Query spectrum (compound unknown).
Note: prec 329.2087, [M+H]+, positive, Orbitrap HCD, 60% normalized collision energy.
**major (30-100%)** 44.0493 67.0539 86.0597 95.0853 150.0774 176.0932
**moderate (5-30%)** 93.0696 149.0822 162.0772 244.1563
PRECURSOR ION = C17H25N6O+
FORMULA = C17H24N6O
GROUPS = amide, aniline nitrogen, piperazine, pyrazole, pyrimidine
SMILES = CC(=O)N1CCN(c2ncnc3c2cnn3C)CC12CCCCC2
